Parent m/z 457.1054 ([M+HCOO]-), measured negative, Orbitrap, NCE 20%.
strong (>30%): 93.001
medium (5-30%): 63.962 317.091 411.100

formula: C19H19F3N2O3S
groups: amide, aniline nitrogen, sulfonamide, benzene ring, trifluoromethyl
smiles: CCS(=O)(=O)N1CCCc2cc(NC(=O)c3ccccc3C(F)(F)F)ccc21
